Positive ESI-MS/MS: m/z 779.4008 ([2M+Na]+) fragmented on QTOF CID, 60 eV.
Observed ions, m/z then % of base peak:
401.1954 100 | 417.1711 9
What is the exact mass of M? 378.2056
Which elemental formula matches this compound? C22H26N4O2
Double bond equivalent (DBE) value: 12
Present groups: amide, lactam, benzene ring, pyridine, piperazine
Write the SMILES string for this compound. CCc1ccccc1N1CC(C(=O)N2CCN(c3ccccn3)CC2)CC1=O
